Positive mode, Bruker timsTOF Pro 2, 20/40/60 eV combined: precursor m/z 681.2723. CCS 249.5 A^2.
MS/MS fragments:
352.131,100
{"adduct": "[2M+Na]+", "neutral_mass": "329.1409", "formula": "C14H23N3O4S", "rdbe": "5"}
